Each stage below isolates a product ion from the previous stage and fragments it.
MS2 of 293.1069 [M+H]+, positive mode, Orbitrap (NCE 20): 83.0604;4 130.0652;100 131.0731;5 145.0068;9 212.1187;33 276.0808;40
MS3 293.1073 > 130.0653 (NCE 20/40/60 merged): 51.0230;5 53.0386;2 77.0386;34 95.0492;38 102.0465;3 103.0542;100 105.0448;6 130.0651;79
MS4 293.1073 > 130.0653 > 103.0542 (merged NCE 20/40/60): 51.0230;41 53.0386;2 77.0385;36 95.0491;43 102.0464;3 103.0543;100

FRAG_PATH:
C13H17N4O2S+ -(C4H9N3O2S)-> C9H8N+ -(CHN)-> C8H7+
Q: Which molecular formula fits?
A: C13H16N4O2S
Q: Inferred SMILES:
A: Cn1nccc1S(=O)(=O)NC1Cc2ccccc2C1N
